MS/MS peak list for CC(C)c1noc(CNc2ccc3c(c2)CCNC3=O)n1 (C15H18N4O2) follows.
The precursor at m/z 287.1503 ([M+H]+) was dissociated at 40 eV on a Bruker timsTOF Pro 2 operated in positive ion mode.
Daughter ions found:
- faint: 104.050 105.070 117.058 118.066 119.074 130.066 146.061
- moderate: 132.082 147.092 157.077
- intense: 175.087
Ion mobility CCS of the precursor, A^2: 175.5
